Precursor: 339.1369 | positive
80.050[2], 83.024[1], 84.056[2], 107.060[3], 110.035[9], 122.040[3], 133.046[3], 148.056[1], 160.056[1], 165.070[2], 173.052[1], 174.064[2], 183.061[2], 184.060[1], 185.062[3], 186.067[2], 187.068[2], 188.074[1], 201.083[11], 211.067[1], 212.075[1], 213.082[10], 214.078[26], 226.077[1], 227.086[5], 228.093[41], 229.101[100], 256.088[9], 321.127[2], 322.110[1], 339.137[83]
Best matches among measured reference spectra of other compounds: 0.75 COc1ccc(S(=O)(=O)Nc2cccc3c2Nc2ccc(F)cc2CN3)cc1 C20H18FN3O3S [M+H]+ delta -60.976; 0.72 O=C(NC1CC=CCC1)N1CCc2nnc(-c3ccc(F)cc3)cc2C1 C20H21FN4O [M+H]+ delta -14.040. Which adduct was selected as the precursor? [M+H]+. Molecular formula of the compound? C17H15FN6O. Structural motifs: amide, benzene ring, aryl fluoride. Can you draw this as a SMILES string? Cn1cnc(C(=O)N2CCc3nnc(-c4ccc(F)cc4)cc3C2)n1. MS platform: Bruker timsTOF Pro 2. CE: 20/40/60 eV combined. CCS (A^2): 183.7.
